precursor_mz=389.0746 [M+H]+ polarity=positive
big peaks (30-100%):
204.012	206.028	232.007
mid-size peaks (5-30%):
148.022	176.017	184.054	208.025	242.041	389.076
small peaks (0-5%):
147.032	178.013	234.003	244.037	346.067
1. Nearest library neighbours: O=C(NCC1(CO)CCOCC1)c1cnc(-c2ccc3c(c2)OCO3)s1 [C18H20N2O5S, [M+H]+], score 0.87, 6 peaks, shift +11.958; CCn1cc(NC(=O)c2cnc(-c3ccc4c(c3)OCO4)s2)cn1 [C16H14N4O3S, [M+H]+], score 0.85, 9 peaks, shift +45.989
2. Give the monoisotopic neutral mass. 388.0664
3. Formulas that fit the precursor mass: C11H13ClF4N6O3 (-0.1 ppm), C9H9F5N8O4 (+1.6 ppm), C17H16N4O3S2 (+2.4 ppm), C7H17ClF4N8S2 (+8.0 ppm); 212 CHNOPSFCl formulas within 10 ppm
4. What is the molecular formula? C17H16N4O3S2
5. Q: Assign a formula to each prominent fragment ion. 232.007 C11H6NO3S+, 206.028 C10H8NO2S+, 204.012 C10H6NO2S+, 184.054 C7H10N3OS+, 176.017 C9H6NOS+, 148.022 C8H6NS+
6. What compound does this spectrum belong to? 2-(1,3-dioxaindan-5-yl)-N-(5-tert-butyl-1,3,4-thiadiazol-2-yl)-1,3-thiazole-5-carboxamide
7. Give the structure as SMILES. CC(C)(C)c1nnc(NC(=O)c2cnc(-c3ccc4c(c3)OCO4)s2)s1
8. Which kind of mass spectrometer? Bruker timsTOF Pro 2
9. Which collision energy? 40 eV
10. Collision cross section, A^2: 197.6
